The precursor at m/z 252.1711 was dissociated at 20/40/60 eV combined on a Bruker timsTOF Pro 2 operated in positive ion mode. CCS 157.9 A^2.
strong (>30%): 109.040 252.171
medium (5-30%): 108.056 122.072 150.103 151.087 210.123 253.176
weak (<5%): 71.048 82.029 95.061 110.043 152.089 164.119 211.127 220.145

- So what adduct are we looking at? [M+H-H2O]+
- Which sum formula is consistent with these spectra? C13H23N3O3
- Key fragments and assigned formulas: 210.123 C10H16N3O2+; 151.087 C8H11N2O+; 150.103 C8H12N3+; 109.040 C5H5N2O+; 108.056 C5H6N3+
- Connectivity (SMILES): COCCC(CO)NC(=O)c1cnn(C(C)C)c1C
